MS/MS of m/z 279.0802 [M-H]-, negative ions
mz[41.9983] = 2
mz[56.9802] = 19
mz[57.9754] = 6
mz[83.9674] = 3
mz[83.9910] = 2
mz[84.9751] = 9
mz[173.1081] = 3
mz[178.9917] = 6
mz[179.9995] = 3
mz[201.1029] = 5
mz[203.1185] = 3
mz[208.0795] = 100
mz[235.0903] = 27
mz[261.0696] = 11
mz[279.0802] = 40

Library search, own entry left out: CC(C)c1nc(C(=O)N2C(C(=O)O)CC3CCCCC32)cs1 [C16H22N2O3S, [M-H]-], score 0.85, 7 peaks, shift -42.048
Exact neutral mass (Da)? 280.0882
Identify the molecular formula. C13H16N2O3S
Any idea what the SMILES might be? O=C(O)C1CC2CCCCC2N1C(=O)c1cscn1
Instrument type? Orbitrap ID-X, MSn scans merged into one pseudo-MS2
Collision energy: merged NCE 20/30/40/60
